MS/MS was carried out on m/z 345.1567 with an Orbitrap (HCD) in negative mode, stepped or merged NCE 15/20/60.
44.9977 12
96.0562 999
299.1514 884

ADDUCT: [M+HCOO]-
FORMULA: C16H20N4O2
FRAGMENTS: 299.1514 C16H19N4O2-; 96.0562 C4H6N3-
SMILES: CC(=O)c1cccc(NC(=O)CC(C)n2nc(C)nc2C)c1
